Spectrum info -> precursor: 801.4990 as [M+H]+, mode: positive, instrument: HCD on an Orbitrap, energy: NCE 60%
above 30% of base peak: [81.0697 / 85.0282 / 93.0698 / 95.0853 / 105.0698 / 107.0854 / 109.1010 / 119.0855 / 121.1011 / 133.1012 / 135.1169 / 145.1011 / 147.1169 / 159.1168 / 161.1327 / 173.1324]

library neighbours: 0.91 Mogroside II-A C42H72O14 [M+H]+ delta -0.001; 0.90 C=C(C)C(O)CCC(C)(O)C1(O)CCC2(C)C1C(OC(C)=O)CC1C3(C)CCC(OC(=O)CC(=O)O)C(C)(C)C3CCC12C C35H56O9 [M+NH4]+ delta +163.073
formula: C42H72O14
precursor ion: C42H73O14+
smiles: CC(CCC(OC1OC(CO)C(O)C(O)C1O)C(C)(C)O)C1CCC2(C)C3CC=C4C(CCC(OC5OC(CO)C(O)C(O)C5O)C4(C)C)C3(C)C(O)CC12C
name: Mogroside IIe
reported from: Siraitia grosvenorii
